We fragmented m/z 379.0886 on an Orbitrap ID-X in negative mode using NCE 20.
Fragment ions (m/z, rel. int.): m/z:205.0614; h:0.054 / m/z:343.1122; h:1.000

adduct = [M+Cl]-
neutral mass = 344.1195
formula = C18H20N2O3S
smiles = COc1cccc(NC(=O)CNC(=O)c2cc3c(s2)CCCC3)c1
